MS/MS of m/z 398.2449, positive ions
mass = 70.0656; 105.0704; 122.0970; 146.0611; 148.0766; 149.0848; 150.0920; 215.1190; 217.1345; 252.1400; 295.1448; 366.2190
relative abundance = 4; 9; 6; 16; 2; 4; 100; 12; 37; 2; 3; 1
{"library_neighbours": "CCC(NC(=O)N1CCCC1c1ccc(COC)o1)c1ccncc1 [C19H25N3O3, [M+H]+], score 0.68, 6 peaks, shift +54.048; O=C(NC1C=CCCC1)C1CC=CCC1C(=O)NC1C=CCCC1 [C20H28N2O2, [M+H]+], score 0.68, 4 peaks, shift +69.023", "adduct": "[M+H]+", "candidate_formulas": "C18H34F3N3OS (+0.4 ppm), C23H31N3O3 (+2.7 ppm), C19H35F3NO2P (+4.7 ppm); 50 CHNOPSFCl formulas within 10 ppm", "formula": "C23H31N3O3", "fragments": "217.1345 C13H17N2O+, 215.1190 C13H15N2O+, 150.0920 C9H12NO+, 146.0611 C9H8NO+, 105.0704 C8H9+", "rdbe": "10", "smiles": "COCc1ccc(C2CCCN2C(=O)NCc2cccc(CN3CCCC3)c2)o1", "instrument": "Bruker timsTOF Pro 2", "collision_energy": "40 eV", "ccs": "186.0"}
